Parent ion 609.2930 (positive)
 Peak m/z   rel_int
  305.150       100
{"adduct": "[2M+H]+", "formula": "C16H20N2O4", "fragments": "305.150 C16H21N2O4+", "instrument": "Bruker timsTOF Pro 2", "collision_energy": "20 eV", "ccs": "237.8"}
